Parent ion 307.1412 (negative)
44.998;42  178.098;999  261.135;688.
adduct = [M+HCOO]-
formula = C13H18N4O2
fragments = 261.135 C13H17N4O2-, 178.098 C9H12N3O-
neutral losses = CH2O2 (formic acid from the adduct) to 261.135
smiles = CCN(C(C)=O)c1ccc(NC(=O)NC2CC2)cn1
instrument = Orbitrap ID-X
collision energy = 20% (normalized)
